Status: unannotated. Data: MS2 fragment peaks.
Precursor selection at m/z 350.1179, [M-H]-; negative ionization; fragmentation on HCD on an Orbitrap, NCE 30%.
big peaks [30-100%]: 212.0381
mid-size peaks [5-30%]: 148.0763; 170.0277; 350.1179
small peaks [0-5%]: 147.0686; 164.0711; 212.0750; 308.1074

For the [M-H]- case the neutral comes to 350.1179 + 1.0073 = 351.1252 Da.
Elemental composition C16H21N3O4S (-0.3 ppm, RDBE 8), picked from 42 formulas within 5 ppm.
Diagnostic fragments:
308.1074 C14H18N3O3S-, loss of ketene (C2H2O)
212.0381 C9H10NO3S-, loss of C7H10N2O
170.0277 C7H8NO2S-, loss of C9H12N2O2
148.0763 C9H10NO-, loss of C7H10N2O3S
147.0686 C9H9NO-, loss of C7H11N2O3S
Record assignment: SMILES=CC(=O)Nc1cc(S(=O)(=O)N2CCN(C3CC3)C(=O)C2)ccc1C; formula=C16H21N3O4S
